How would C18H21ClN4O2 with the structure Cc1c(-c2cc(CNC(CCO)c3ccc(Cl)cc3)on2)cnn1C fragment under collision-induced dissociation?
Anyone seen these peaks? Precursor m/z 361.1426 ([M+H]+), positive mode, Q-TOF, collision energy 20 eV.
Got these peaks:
[125.016,48]
[139.031,25]
[151.031,5]
[169.042,22]
[193.109,100]
